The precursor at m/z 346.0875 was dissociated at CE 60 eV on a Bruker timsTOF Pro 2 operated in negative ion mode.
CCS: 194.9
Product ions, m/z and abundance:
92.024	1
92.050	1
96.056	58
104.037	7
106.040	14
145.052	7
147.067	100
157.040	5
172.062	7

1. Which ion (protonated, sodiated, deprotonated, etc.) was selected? [M-H]-
2. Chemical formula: C16H15ClFN5O
3. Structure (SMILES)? Cc1cc2nccc(NC(=O)NC(C)c3c(F)cccc3Cl)n2n1
